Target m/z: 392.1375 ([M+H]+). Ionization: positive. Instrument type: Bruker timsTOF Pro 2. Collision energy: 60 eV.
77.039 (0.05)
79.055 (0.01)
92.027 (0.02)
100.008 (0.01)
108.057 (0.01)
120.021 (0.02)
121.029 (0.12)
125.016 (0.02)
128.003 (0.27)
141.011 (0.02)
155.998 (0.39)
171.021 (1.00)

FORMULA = C19H22ClN3O4
FRAGMENTS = 171.021 C8H8ClO2+, 121.029 C7H5O2+, 77.039 C6H5+
SMILES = CCOc1c(Cl)cc(CNC(=O)c2ncoc2C2C3CNC2C3)cc1OC
